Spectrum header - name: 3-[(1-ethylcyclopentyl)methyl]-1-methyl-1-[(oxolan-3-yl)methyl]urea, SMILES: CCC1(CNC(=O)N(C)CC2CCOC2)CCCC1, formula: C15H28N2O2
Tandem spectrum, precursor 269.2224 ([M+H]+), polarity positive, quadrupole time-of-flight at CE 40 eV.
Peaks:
67.0544; 10 C5H7+ | 69.0702; 19 C5H9+ | 83.0493; 25 C5H7O+ | 85.0652; 9 C5H9O+ | 98.0964; 10 C6H12N+ | 116.1074; 100 C6H14NO+
